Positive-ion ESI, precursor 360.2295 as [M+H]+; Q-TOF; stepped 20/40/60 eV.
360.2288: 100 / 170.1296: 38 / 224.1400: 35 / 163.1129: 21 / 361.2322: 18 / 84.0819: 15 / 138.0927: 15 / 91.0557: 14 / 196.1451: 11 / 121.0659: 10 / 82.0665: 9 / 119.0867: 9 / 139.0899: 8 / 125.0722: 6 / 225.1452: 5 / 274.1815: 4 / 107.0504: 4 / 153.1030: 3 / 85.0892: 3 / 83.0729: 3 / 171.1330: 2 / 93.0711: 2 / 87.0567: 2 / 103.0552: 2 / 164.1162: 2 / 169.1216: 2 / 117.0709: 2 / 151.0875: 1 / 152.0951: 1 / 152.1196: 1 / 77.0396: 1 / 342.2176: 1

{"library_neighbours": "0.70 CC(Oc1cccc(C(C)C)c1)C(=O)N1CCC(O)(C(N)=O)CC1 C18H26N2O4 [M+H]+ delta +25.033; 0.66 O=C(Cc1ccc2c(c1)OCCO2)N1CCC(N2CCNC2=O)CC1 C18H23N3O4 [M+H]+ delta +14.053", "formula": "C20H29N3O3", "diagnostic_ions": "91.0557 = benzyl/tropylium, 84.0819 = tetrahydropyridinium (piperidine type)", "smiles": "CC(Oc1cccc(C(C)C)c1)C(=O)N1CCC(N2CCNC2=O)CC1"}
